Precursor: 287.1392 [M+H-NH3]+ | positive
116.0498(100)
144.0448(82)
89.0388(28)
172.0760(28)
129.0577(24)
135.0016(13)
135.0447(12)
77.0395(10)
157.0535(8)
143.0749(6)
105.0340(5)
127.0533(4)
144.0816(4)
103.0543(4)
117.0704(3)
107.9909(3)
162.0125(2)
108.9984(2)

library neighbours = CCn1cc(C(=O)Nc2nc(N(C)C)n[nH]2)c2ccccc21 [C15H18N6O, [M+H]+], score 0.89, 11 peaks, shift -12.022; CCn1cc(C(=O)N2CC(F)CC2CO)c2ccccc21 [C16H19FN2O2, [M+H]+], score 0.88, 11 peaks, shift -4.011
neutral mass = 303.1583
formula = C16H21N3O3
diagnostic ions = 77.0395 = phenyl
groups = amide; methoxy; benzene ring; indole
smiles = CCn1cc(C(=O)N(CCOC)CC(N)=O)c2ccccc21
instrument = Bruker timsTOF Pro 2
collision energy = 60 eV
ccs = 165.9
